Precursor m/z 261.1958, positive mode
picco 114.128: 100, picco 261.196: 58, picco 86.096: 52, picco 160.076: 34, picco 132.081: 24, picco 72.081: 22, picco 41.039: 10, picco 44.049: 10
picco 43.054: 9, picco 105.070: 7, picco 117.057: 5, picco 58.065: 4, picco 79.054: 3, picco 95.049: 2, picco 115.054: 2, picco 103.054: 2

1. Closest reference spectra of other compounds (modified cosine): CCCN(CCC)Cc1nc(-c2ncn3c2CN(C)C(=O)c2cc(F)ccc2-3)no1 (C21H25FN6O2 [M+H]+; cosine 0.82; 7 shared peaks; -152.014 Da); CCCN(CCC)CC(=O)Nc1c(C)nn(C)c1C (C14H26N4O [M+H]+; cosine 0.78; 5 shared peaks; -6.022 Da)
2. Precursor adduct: [M+H]+
3. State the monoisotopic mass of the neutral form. 260.1889
4. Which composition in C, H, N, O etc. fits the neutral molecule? C16H24N2O
5. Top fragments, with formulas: 160.076 C10H10NO+, 132.081 C9H10N+, 114.128 C7H16N+, 86.096 C5H12N+, 72.081 C4H10N+
6. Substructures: lactam, tertiary amine, benzene ring
7. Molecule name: ropinirole
8. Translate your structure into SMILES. CCCN(CCC)CCc1cccc2c1CC(=O)N2
9. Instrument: Orbitrap ID-X, MSn scans merged into one pseudo-MS2
10. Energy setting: stepped or merged NCE 20/30/40/60
